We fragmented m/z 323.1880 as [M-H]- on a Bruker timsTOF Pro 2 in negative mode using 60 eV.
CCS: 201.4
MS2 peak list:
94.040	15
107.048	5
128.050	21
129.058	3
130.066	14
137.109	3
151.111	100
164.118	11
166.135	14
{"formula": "C19H24N4O", "smiles": "CC(C)CCc1cc(NC(=O)Cc2c[nH]c3ccccc23)n(C)n1"}
